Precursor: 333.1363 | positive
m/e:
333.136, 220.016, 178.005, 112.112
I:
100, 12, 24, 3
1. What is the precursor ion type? [M+H]+
2. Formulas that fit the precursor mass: C18H21ClN2O2 (-0.4 ppm), C15H24O6S (-1.0 ppm), C10H23Cl2FN6O (-1.3 ppm), C13H22Cl2N6 (+2.2 ppm), C10H18FN8O2P (+4.8 ppm); 28 CHNOPSFCl formulas within 5 ppm
3. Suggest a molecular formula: C18H21ClN2O2
4. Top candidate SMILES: Cc1onc(-c2ccccc2Cl)c1C(=O)N1CC(C)CC(C)C1
5. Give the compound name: 1-{[3-(2-chlorophenyl)-5-methyl-4-isoxazolyl]carbonyl}-3,5-dimethylpiperidine
6. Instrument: Orbitrap ID-X
7. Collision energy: 20% (normalized)
